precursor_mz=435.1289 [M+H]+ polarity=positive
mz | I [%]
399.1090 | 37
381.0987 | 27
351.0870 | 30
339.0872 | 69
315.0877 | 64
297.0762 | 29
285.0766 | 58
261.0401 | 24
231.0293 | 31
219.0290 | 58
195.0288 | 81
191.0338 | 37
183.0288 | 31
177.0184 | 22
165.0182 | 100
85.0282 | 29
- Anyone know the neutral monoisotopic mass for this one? 434.1213
- Which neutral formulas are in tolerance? C21H22O10 (+0.8 ppm), C20H17F3N4O4 (+3.3 ppm), C22H21ClF6 (-4.5 ppm); 139 CHNOPSFCl formulas within 5 ppm
- Molecular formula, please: C21H22O10
- What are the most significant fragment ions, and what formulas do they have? 399.1090 C21H19O8+; 339.0872 C19H15O6+; 315.0877 C17H15O6+; 285.0766 C16H13O5+; 219.0290 C11H7O5+; 195.0288 C9H7O5+; 191.0338 C10H7O4+; 165.0182 C8H5O4+
- Mass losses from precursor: H4O2 (two waters) to 399.1090
- Identify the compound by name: Naringenin-6-C-glucoside
- Structure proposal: O=C1CC(c2ccc(O)cc2)Oc2cc(O)c(C3OC(CO)C(O)C(O)C3O)c(O)c21
- Which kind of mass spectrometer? Orbitrap ID-X, MSn scans merged into one pseudo-MS2
- Collision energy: NCE 15/20/40/60 merged
